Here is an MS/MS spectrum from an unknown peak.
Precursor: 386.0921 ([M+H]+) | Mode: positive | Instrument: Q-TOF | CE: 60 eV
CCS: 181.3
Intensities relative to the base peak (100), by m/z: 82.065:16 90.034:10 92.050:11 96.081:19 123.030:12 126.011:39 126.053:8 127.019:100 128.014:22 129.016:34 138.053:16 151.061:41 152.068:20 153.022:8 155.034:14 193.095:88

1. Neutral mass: 385.0839
2. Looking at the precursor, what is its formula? C14H20ClF3N3O2S+
3. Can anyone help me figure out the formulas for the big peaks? 193.095 C8H12F3N2+, 153.022 C7H6ClN2+, 152.068 C6H9F3N+, 138.053 C5H7F3N+, 96.081 C6H10N+, 92.050 C6H6N+, 90.034 C6H4N+, 82.065 C5H8N+
4. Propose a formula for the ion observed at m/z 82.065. C5H8N+
5. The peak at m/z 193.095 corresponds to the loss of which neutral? C6H8ClNO2S
6. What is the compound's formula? C14H19ClF3N3O2S
7. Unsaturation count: 5
8. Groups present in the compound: tertiary amine, sulfonamide, pyridine, piperidine, trifluoromethyl, aryl chloride
9. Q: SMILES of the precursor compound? S(C)(=O)(=O)N(CC(F)(F)F)C1CCN(Cc2ncccc2Cl)CC1
